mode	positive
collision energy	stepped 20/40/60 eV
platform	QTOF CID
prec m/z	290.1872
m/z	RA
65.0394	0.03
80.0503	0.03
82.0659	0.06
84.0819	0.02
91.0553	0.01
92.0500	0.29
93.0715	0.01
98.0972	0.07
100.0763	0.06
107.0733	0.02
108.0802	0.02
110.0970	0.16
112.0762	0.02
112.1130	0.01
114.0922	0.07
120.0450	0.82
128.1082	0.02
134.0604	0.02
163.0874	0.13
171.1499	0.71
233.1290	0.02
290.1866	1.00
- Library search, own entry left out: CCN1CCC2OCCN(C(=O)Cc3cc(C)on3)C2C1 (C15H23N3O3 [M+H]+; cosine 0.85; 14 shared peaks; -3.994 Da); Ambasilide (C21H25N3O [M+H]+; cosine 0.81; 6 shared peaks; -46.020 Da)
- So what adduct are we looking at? [M+H]+
- Molecular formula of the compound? C16H23N3O2
- Precursor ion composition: C16H24N3O2+
- Determine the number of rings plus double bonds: 7
- Annotated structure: c1ccncc1CC(=O)N1CCOC2CN(CC)CCC21
